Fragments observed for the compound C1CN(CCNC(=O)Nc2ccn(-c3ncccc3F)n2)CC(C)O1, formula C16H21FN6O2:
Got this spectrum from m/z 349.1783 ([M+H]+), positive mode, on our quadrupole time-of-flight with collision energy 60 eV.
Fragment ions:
strong (>30%): 96.0251 [C5H3FN+] 134.0409 135.0452 149.0520 205.0529 [C9H6FN4O+]
medium (5-30%): 122.0406 128.1080 [C7H14NO+] 137.0516
Collision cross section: 182.4
